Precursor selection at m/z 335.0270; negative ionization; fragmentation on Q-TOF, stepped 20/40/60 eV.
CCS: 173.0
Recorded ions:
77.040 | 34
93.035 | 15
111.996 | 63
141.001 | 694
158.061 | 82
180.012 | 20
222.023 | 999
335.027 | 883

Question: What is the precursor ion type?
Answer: [M-H]-
Question: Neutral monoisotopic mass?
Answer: 336.0335
Question: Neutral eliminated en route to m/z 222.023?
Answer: C5H4ClN
Question: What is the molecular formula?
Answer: C15H13ClN2O3S
Question: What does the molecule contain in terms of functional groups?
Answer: amide; sulfone; benzene ring; pyridine; aryl chloride
Question: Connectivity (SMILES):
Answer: O=C(NC1CCS(=O)(=O)c2ccccc21)c1ccncc1Cl
